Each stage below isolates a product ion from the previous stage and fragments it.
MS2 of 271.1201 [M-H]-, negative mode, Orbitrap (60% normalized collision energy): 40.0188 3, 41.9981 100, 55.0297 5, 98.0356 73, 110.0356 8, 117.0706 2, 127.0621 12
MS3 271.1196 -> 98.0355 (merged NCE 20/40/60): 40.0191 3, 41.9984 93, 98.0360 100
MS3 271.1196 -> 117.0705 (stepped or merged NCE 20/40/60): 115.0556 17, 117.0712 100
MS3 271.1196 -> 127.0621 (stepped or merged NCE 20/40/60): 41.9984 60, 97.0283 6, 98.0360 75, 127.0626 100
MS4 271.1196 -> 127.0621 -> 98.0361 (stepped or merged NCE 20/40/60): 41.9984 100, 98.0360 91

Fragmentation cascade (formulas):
C14H15N4O2- -(C11H11NO)-> C3H4N3O-
C14H15N4O2- -(C5H6N4O2)-> C9H9-
C14H15N4O2- -(C10H8O)-> C4H7N4O- -(CH3N)-> C3H4N3O-
Which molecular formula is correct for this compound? C14H16N4O2. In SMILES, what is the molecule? c1cccc(C2CC2C(=O)NCCc2n[nH]c(=O)[nH]2)c1.
